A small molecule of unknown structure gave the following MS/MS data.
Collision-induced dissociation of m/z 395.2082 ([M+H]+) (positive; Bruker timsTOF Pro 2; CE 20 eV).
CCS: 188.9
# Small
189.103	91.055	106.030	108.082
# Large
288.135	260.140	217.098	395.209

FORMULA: C22H26N4O3
SMILES: CC(NC(=O)C1CCCN(C(=O)c2ccncc2)C1)C(=O)NCc1ccccc1
